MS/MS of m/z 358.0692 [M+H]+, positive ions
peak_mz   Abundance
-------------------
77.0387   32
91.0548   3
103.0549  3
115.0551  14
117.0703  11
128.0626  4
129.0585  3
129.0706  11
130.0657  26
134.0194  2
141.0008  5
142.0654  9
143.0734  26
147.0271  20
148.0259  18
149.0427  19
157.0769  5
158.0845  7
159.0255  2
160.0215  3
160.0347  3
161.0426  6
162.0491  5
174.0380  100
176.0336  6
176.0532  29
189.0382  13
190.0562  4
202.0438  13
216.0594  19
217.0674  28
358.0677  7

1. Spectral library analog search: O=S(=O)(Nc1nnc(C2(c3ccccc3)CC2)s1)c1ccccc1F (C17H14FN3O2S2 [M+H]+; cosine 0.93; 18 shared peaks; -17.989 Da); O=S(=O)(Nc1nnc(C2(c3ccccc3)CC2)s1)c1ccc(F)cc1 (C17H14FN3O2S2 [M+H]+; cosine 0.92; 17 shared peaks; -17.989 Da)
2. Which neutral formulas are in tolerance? C16H15Cl2F2N3 (+2.3 ppm), C17H15N3O2S2 (+3.8 ppm), C9H16F4NO7P (+5.2 ppm), C18H16NO3PS (+8.6 ppm), C10H12N7O6P (+9.1 ppm); 124 CHNOPSFCl formulas within 10 ppm
3. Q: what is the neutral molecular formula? C17H15N3O2S2
4. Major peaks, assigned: 216.0594 C11H10N3S+; 202.0438 C10H8N3S+; 117.0703 C9H9+; 115.0551 C9H7+; 77.0387 C6H5+
5. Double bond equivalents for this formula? 12
6. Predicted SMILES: O=S(=O)(Nc1nnc(C2(c3ccccc3)CC2)s1)c1ccccc1
7. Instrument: Bruker timsTOF Pro 2
8. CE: 40 eV
9. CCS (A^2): 182.5
